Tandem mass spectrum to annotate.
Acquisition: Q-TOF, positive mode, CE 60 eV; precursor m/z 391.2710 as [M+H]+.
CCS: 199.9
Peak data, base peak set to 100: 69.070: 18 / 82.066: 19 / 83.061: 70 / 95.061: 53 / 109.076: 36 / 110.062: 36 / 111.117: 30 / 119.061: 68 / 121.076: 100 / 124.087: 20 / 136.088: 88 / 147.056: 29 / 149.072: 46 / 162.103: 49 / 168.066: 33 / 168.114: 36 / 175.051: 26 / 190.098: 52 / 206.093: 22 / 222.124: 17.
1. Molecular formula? C21H34N4O3
2. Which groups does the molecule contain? amide; lactam; methoxy; imidazole
3. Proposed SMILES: COCCN1C(=O)CC(C(=O)N(C)C2CCC(C)(C)CC2)C1c1nccn1C
